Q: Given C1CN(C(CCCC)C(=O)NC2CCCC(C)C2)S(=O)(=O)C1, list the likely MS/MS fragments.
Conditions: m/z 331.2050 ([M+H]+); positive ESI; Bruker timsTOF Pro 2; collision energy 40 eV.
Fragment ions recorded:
SHORT (0-5%):
69.070 [C5H9+] 70.066 [C4H8N+] 97.102 [C7H13+] 136.025
MEDIUM (5-30%):
98.097 [C6H12N+] 122.028 [C3H8NO2S+] 126.129 [C8H16N+] 192.088
TALL (30-100%):
134.028 [C4H8NO2S+] 190.091 [C8H16NO2S+]
Ion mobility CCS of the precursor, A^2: 182.2
